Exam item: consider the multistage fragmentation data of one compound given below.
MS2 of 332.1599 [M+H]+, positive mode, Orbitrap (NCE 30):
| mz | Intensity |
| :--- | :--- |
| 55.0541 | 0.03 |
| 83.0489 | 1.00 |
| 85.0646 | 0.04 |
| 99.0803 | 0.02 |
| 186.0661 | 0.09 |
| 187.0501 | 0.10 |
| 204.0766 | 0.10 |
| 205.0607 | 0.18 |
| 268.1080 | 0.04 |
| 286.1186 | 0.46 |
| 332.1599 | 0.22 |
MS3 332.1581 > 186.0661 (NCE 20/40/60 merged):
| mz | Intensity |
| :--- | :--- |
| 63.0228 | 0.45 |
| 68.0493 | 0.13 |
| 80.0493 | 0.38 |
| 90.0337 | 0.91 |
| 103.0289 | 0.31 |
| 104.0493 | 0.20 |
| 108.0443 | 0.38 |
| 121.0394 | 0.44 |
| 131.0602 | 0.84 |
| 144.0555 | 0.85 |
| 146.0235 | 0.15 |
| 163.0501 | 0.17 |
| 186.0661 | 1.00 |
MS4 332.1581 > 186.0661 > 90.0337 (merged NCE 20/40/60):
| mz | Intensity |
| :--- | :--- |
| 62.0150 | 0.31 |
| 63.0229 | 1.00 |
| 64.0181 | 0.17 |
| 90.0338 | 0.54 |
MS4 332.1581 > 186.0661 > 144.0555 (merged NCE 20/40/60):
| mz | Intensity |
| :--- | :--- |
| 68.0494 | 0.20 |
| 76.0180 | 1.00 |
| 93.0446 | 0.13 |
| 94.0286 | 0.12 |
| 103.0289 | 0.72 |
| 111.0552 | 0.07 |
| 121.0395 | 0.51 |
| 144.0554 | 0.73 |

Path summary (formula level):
C17H22N3O4+ -(C7H14O3)-> C10H8N3O+ -(C4H4N2O)-> C6H4N+
C17H22N3O4+ -(C7H14O3)-> C10H8N3O+ -(C2H2O)-> C8H6N3+
Suggest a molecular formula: C17H21N3O4. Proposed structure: CCOC1COCCC1NC(=O)c1cccn2c(=O)cc(C)nc12.
